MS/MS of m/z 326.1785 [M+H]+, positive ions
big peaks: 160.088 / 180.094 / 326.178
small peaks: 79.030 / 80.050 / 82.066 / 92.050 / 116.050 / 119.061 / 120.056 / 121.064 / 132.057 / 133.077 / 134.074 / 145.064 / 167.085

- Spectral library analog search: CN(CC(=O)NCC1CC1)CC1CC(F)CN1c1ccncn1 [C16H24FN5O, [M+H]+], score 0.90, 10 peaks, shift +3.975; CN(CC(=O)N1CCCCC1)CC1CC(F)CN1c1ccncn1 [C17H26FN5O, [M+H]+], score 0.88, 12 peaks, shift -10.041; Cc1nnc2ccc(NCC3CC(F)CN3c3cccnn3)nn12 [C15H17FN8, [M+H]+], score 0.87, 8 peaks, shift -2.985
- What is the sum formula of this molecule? C18H20FN5
- Fragment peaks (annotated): 180.094 C9H11FN3+; 160.088 C9H10N3+; 116.050 C8H6N+
- Compound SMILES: CN(Cc1cccc(C#N)c1)CC1CC(F)CN1c1ccncn1
- Proposed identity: 3-[({[(2S,4S)-4-fluoro-1-(pyrimidin-4-yl)pyrrolidin-2-yl]methyl}(methyl)amino)methyl]benzonitrile
- MS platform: Bruker timsTOF Pro 2
- Which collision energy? stepped 20/40/60 eV
- CCS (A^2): 177.2
